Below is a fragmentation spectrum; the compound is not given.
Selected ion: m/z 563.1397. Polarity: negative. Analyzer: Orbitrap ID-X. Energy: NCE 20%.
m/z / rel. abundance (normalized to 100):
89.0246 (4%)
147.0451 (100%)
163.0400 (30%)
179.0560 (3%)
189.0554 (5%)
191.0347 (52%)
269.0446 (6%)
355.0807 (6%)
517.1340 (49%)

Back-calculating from [M+HCOO]-, 563.1397 - 44.9982 yields a neutral mass of 518.1415 Da.
Candidates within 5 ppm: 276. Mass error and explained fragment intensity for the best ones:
C20H27ClN4O10 -0.1 ppm, 100%
C19H27N4O11P +0.2 ppm, 100%
C24H21F3N4O6 +0.3 ppm, 100%
C25H26O12 -1.8 ppm, 100%
Rather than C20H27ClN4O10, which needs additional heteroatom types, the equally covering C25H26O12 is selected (-1.8 ppm, RDBE 13).
Diagnostic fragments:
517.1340 C25H25O12-, loss of formic acid from the adduct (CH2O2)
355.0807 C19H15O7-, loss of C7H12O7
269.0446 C15H9O5-, loss of C11H18O9
191.0347 C10H7O4-, loss of C16H20O10
189.0554 C11H9O3-, loss of C15H18O11
163.0400 C9H7O3-, loss of C17H20O11; coumarate
147.0451 C9H7O2-, loss of C17H20O12
Here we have 10-O-Coumaroyl-10-O-deacetylasperuloside, C25H26O12, whose SMILES is O=C(C=Cc1ccc(O)cc1)OCC1=CC2OC(=O)C3=COC(OC4OC(CO)C(O)C(O)C4O)C1C32.
Natural-product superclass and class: Terpenoids > Monoterpenoids
